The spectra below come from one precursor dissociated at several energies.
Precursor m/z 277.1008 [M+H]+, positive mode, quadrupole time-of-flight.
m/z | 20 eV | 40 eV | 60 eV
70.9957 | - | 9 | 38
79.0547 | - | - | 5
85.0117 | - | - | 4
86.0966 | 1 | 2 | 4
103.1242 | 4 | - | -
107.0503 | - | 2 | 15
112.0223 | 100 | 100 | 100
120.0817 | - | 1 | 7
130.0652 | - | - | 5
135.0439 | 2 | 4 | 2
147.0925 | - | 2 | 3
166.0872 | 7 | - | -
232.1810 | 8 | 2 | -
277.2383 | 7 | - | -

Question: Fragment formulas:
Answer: 112.0223 C5H6NS+; 107.0503 C7H7O+
Question: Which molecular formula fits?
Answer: C14H16N2O2S
Question: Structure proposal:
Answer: c1nc(C)sc1CN(C)Cc1ccc(C(=O)O)cc1
